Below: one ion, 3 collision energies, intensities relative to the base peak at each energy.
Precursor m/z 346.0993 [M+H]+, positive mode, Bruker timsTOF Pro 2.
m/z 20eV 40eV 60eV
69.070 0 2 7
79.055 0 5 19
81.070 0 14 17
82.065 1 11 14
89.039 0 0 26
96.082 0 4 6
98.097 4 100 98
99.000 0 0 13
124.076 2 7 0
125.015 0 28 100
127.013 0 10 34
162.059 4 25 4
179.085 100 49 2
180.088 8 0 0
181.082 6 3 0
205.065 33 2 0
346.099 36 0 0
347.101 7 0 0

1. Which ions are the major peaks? 205.065 C7H13N2O3S+; 162.059 C6H12NO2S+; 125.015 C7H6Cl+; 98.097 C6H12N+; 89.039 C7H5+; 82.065 C5H8N+; 81.070 C6H9+; 79.055 C6H7+
2. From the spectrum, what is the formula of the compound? C14H20ClN3O3S
3. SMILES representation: NS(=O)(=O)CC1CCN(C(=O)NCc2cccc(Cl)c2)CC1
